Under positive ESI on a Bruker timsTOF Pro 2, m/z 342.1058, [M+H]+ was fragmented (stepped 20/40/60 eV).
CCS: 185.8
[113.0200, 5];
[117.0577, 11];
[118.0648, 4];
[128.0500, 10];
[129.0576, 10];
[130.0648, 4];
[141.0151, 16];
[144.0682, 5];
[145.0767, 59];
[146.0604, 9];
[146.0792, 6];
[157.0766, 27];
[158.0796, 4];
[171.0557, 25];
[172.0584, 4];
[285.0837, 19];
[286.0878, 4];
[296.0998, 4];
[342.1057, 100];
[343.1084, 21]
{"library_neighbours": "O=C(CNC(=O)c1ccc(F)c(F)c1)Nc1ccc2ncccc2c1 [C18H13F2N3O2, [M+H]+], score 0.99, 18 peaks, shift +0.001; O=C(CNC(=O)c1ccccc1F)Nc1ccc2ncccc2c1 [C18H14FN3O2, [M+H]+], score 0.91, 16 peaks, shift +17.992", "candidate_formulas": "C13H19N5O2S2 (+1.5 ppm), C18H13F2N3O2 (+2.8 ppm), C9H19ClF3N3O5 (+5.8 ppm), C10H20F4NO5P (-8.8 ppm), C10H20ClF4N3OS (+9.8 ppm); 81 CHNOPSFCl formulas within 10 ppm", "formula": "C18H13F2N3O2", "fragments": "296.0998 C17H12F2N3+; 171.0557 C10H7N2O+; 157.0766 C10H9N2+; 144.0682 C9H8N2+; 141.0151 C7H3F2O+; 129.0576 C9H7N+; 128.0500 C9H6N+; 113.0200 C6H3F2+", "smiles": "O=C(CNC(=O)c1cc(F)cc(F)c1)Nc1ccc2ncccc2c1"}
